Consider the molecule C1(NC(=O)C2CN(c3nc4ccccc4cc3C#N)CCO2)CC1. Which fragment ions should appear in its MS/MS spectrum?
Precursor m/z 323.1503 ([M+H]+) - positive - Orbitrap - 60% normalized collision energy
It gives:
155.0600 <10> 169.0758 <20> 171.0551 <16> 182.0710 <100> 183.0916 <10> 194.0711 <33> 196.0867 <55> 208.0868 <11> 210.0661 <13> 210.1024 <48> 220.0868 <17> 238.0974 <43>
